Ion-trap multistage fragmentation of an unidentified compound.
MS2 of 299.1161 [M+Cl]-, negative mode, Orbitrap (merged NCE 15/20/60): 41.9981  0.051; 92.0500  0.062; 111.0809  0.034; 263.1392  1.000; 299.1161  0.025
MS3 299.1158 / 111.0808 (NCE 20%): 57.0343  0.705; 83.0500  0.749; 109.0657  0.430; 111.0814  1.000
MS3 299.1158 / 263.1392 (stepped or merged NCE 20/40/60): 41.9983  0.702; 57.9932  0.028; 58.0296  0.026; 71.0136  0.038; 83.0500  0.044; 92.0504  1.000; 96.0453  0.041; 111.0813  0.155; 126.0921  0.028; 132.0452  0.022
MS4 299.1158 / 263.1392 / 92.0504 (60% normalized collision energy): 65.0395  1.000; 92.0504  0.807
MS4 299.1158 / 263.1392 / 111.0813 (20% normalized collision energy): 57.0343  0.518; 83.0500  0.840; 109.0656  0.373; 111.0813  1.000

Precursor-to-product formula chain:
C14H20ClN2O3-, minus C7H9ClN2O2 gives C7H11O-
C14H20ClN2O3-, minus ClH gives C14H19N2O3-, minus C8H13NO3 gives C6H6N-
C14H20ClN2O3-, minus ClH gives C14H19N2O3-, minus C7H8N2O2 gives C7H11O-
{"formula": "C14H20N2O3", "smiles": "O=C(CCCCCCC(=O)Nc1ccccc1)NO", "name": "Vorinostat", "reported_from": "Humicola fuscoatra"}
